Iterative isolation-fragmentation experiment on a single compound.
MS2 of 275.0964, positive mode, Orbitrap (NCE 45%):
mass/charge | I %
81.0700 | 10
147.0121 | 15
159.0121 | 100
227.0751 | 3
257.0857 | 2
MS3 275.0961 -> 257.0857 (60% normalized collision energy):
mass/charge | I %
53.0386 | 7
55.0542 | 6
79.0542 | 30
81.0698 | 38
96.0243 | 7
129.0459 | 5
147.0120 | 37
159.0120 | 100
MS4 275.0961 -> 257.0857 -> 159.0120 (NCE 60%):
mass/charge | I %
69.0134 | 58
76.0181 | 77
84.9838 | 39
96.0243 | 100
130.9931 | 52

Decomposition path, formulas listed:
C12H17ClFN2O2+ -(H2O)-> C12H15ClFN2O+ -(C6H10O)-> C6H5ClFN2+
adduct	[M+H]+
formula	C12H16ClFN2O2
smiles	OC1(CCNc2c(F)cncc2Cl)CCOCC1
